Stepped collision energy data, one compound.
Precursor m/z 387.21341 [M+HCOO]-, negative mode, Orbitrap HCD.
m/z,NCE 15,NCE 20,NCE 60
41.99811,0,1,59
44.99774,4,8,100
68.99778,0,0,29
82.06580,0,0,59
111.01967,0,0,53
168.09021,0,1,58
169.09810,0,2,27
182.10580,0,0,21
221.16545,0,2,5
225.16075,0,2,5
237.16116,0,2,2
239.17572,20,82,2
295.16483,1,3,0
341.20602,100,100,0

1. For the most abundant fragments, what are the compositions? 239.17572 C13H23N2O2-, 182.10580 C9H14N2O2-, 169.09810 C8H13N2O2-, 168.09021 C8H12N2O2-, 82.06580 C5H8N-, 68.99778 C3HO2-, 44.99774 CHO2-, 41.99811 CNO-
2. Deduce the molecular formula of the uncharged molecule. C17H30N2O5
3. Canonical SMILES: CCOC(=O)C1OC1C(=O)NC(CC(C)C)C(=O)NCCC(C)C
4. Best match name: Aloxistatin
